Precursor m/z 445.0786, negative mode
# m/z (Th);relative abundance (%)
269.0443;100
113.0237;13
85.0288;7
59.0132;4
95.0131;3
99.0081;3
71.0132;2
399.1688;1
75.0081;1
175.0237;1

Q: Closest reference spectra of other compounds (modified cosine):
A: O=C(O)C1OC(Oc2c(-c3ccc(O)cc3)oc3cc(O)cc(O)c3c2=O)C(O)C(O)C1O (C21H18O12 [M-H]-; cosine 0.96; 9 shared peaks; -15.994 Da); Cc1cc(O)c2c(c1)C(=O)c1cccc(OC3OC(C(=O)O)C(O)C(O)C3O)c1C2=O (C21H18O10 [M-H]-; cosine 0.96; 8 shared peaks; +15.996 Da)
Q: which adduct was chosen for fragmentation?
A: [M-H]-
Q: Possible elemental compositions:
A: C21H18O11 (+2.2 ppm), C22H18Cl2F2N4 (-4.0 ppm), C11H24ClN8O3PS2 (+4.4 ppm); 179 CHNOPSFCl formulas within 5 ppm
Q: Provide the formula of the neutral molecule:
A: C21H18O11
Q: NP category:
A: Shikimates and Phenylpropanoids / Flavonoids / Flavones
Q: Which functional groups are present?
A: carboxylic acid; phenol; alcohol; glycoside; benzene ring
Q: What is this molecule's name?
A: Baicalin
Q: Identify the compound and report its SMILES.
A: O=C(O)C1OC(Oc2cc3oc(-c4ccccc4)cc(=O)c3c(O)c2O)C(O)C(O)C1O
Q: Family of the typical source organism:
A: Lamiaceae
Q: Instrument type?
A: Orbitrap ID-X
Q: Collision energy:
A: 30% (normalized)
